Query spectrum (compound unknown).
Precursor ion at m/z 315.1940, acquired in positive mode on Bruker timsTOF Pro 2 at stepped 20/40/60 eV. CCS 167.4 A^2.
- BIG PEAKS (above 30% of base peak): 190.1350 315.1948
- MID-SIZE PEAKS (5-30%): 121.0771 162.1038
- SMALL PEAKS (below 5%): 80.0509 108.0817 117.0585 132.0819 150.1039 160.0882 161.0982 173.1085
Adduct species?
[M+H]+
Exact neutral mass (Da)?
314.1855
Composition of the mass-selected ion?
C16H23N6O+
Interpreted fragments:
190.1350 C11H16N3+, 162.1038 C9H12N3+, 150.1039 C8H12N3+, 121.0771 C7H9N2+
m/z 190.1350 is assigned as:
C11H16N3+
Assign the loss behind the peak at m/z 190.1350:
C5H7N3O
Write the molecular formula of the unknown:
C16H22N6O
Note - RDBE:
9
Functional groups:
amide; aniline nitrogen; pyrrolidine; pyrazole; pyrimidine
In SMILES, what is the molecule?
CC(=O)Nc1ccn(C2CCN(c3nc(C)nc(C)c3C)C2)n1
